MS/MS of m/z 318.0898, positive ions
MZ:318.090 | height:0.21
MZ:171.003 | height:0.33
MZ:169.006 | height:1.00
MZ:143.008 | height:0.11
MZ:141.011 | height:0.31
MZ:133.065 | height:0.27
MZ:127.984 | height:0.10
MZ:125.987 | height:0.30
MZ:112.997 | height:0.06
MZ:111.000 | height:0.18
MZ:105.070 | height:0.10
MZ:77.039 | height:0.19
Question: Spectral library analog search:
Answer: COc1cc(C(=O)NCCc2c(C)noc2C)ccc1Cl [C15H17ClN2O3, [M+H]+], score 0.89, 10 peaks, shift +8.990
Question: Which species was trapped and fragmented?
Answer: [M+H]+
Question: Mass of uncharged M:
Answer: 317.0819
Question: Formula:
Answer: C17H16ClNO3
Question: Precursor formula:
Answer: C17H17ClNO3+
Question: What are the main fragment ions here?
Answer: 169.006 C8H6ClO2+, 141.011 C7H6ClO+, 133.065 C9H9O+, 125.987 C6H3ClO+, 111.000 C6H4Cl+, 105.070 C8H9+, 77.039 C6H5+
Question: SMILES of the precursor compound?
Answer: COc1cc(Cl)cc(C(=O)NCC2Cc3ccccc3O2)c1
Question: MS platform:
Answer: Bruker timsTOF Pro 2
Question: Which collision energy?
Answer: stepped 20/40/60 eV
Question: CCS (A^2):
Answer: 175.9
